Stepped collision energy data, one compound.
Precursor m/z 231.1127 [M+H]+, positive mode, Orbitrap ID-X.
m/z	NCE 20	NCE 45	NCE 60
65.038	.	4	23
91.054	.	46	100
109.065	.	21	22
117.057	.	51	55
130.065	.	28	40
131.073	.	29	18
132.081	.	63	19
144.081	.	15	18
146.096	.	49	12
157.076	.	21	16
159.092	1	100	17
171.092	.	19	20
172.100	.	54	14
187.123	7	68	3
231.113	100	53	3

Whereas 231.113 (C13H15N2O2+) is the most intense fragment under gentle conditions, 91.054 (C7H7+) prevails under harsh ones.
- Main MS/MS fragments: 187.123 C12H15N2+; 172.100 C11H12N2+; 171.092 C11H11N2+; 159.092 C10H11N2+; 157.076 C10H9N2+; 91.054 C7H7+
- What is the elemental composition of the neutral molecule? C13H14N2O2
- Which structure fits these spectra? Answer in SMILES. CCc1c(C(=O)O)cnn1-c1cccc(C)c1
